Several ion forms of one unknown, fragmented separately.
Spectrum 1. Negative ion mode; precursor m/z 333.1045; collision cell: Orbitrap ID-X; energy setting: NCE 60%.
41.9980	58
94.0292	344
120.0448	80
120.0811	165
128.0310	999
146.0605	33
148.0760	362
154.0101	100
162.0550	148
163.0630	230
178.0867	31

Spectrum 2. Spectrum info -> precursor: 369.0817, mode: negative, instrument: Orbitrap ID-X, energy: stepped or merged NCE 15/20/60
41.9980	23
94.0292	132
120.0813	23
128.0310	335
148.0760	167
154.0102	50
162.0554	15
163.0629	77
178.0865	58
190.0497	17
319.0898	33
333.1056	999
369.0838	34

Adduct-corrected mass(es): 334.1118 from 333.1045 as [M-H]-; 334.1123 from 369.0817 as [M+Cl]-.
Formula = C17H16F2N2O3
Fragments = from the [M-H]- precursor, 163.0630 C9H9NO2-; 148.0760 C9H10NO-; 128.0310 C6H4F2N-; 120.0811 C8H10N-; 94.0292 C5H4NO-
Smiles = c1c(OC)c(C(=O)Nc2cc(F)cc(F)c2)c2n(c1=O)CCCC2
